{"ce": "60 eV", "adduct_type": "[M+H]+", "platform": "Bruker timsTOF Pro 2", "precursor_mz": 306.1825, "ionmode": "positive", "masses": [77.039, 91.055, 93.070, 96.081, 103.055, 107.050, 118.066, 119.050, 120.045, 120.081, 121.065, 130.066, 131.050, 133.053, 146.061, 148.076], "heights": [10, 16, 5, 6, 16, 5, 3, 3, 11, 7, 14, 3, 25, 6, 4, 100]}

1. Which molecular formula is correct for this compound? C16H23N3O3
2. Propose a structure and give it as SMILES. NCC1(O)CCN(C(=O)C2NCCOc3ccccc32)CC1
